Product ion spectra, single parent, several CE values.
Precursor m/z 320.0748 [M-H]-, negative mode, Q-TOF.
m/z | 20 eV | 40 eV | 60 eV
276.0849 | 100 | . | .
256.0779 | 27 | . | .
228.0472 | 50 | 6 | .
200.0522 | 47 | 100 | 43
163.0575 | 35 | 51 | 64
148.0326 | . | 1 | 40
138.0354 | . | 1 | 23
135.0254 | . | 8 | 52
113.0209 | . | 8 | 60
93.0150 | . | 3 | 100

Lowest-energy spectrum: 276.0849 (C15H12F2NO2-) on top. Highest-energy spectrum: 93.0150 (C6H2F-) on top.
Which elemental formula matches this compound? C16H13F2NO4
Connectivity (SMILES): O=C(O)c1coc(C(=O)NC2(c3ccc(F)cc3F)CCC2)c1
